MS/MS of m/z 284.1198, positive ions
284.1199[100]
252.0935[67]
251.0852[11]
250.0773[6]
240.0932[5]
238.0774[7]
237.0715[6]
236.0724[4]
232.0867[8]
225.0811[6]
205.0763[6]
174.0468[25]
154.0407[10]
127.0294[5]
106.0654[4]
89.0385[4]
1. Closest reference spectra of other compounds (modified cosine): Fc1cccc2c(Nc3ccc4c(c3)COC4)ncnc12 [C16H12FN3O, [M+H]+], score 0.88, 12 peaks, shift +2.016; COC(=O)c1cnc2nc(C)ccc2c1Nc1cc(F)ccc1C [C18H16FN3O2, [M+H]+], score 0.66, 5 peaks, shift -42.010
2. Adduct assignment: [M+H]+
3. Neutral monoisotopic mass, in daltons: 283.1121
4. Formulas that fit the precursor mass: C16H14FN3O (+1.5 ppm), C11H23ClNO3P (+7.5 ppm), C11H20F2NO3P (-8.3 ppm); 22 CHNOPSFCl formulas within 10 ppm
5. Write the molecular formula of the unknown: C16H14FN3O
6. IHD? 11
7. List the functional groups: methoxy, aniline nitrogen, benzene ring, pyrimidine, aryl fluoride
8. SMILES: COCc1cccc(Nc2ncnc3c(F)cccc23)c1
9. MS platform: Bruker timsTOF Pro 2
10. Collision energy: stepped 20/40/60 eV
11. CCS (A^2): 167.6
